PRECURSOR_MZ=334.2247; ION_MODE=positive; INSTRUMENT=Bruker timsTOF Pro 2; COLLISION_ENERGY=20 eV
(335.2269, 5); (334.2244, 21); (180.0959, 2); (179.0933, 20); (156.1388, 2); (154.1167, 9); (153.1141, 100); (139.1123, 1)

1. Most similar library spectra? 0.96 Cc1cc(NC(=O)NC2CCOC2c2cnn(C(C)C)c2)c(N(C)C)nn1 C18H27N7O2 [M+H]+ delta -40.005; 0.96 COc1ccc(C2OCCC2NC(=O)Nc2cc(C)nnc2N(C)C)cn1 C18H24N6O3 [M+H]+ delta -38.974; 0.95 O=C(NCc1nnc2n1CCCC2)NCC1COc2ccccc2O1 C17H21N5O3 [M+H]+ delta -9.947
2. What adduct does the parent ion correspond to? [M+H]+
3. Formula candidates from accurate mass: C15H32N3O3P (-2.1 ppm), C17H27N5O2 (+2.8 ppm), C12H27F4N5O (+6.8 ppm); 12 CHNOPSFCl formulas within 10 ppm
4. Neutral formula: C17H27N5O2
5. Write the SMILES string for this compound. Cc1cc(NC(=O)NC(C2CC2)C2CCCCO2)c(N(C)C)nn1
